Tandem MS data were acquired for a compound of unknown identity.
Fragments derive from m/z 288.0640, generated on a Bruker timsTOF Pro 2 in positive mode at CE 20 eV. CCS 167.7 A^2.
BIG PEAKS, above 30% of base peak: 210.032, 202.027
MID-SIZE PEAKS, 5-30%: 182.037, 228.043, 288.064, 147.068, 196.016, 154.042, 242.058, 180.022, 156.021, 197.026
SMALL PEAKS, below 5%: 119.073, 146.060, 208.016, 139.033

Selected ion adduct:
[M+H]+
Neutral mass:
287.0561
Identify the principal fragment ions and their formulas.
242.058 C11H13ClNO3+; 228.043 C10H11ClNO3+; 210.032 C10H9ClNO2+; 202.027 C8H9ClNO3+; 196.016 C9H7ClNO2+; 182.037 C9H9ClNO+; 154.042 C8H9ClN+; 147.068 C9H9NO+
Empirical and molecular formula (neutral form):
C12H14ClNO5
Present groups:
carboxylic acid; amide; methoxy; benzene ring; aryl chloride
Compound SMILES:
COC(C)C(=O)Nc1ccc(OCC(=O)O)c(Cl)c1
Name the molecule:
2-[2-chloro-4-(2-methoxypropanamido)phenoxy]acetic acid
